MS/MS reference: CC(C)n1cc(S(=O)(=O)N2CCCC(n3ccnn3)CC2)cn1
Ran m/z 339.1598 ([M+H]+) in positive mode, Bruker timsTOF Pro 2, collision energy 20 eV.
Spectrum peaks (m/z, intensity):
270.1277/1000(C12H20N3O2S+) 216.0804/81(C8H14N3O2S+) 173.0384/59 202.0651/21(C7H12N3O2S+)
